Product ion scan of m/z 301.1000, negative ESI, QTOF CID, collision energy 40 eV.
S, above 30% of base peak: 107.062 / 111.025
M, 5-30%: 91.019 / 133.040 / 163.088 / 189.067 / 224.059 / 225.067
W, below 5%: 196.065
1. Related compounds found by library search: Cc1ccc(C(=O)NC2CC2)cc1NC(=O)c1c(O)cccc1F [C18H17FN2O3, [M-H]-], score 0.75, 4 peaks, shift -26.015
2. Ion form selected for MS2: [M-H]-
3. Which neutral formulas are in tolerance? C16H15FN2O3 (+2.0 ppm), C11H19ClN6S (-2.5 ppm), C8H19FN4O5S (+4.2 ppm), C11H16ClFN6O (+4.8 ppm); 51 CHNOPSFCl formulas within 10 ppm
4. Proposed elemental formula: C16H15FN2O3
5. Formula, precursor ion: C16H14FN2O3-
6. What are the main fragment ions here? 163.088 C9H11N2O-; 111.025 C6H4FO-; 107.062 C6H7N2-
7. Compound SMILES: CCC(=O)Nc1cccc(NC(=O)c2ccc(O)cc2F)c1
